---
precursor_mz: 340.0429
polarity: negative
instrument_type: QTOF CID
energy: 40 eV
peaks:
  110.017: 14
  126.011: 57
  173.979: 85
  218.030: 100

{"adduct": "[M+Cl]-", "neutral_mass": "305.0733", "formula": "C12H16FNO5S", "precursor_ion": "C12H16ClFNO5S-", "fragments": "218.030 C8H9FNO3S-", "smiles": "CN(C)S(=O)(=O)c1ccc(OCCCC(=O)O)c(F)c1"}
